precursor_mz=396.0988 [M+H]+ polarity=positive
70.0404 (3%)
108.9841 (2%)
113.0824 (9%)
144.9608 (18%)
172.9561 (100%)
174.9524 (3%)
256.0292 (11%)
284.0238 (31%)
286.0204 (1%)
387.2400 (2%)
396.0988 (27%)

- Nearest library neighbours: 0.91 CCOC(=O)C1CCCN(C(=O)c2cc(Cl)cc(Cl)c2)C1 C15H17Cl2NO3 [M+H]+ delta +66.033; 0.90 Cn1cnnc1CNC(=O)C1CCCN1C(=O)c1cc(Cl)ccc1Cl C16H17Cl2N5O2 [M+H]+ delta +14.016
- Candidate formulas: C17H19Cl2N5O2 (-0.1 ppm), C10H12F3N9O5 (+0.4 ppm), C10H20F2N3O9P (+2.5 ppm); 173 CHNOPSFCl formulas within 10 ppm
- Which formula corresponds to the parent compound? C17H19Cl2N5O2
- Assigned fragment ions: 284.0238 C13H12Cl2NO2+, 172.9561 C7H3Cl2O+, 144.9608 C6H3Cl2+
- List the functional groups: amide, benzene ring, piperidine, aryl chloride
- Putative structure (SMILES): CN(Cc1nnc[nH]1)C(=O)C1CCCN(C(=O)c2ccc(Cl)c(Cl)c2)C1
- Instrument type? Bruker timsTOF Pro 2
- Which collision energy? stepped 20/40/60 eV
- Collision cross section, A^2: 189.6
